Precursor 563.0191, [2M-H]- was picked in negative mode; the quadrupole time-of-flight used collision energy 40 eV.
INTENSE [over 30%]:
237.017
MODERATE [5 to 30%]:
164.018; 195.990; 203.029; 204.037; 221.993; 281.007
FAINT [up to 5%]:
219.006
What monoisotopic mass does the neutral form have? 282.0133
Formula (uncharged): C11H10N2O3S2
Fragment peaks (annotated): 237.017 C10H9N2OS2-, 219.006 C10H7N2S2-
What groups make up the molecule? carboxylic acid; amide; thiophene; thiazole
SMILES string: Cc1cscc1C(=O)NCc1nc(C(=O)O)cs1
